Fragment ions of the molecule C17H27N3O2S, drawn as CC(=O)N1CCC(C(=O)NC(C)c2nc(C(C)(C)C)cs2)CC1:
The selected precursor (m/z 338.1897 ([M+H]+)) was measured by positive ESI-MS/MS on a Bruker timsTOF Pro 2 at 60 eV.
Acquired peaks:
m/z (Th)	84.081	94.066	112.022	112.076	125.030	138.038	152.053	153.061	168.085
rel. int.	16	3	9	13	3	22	95	100	74
Ion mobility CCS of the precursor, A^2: 174.8
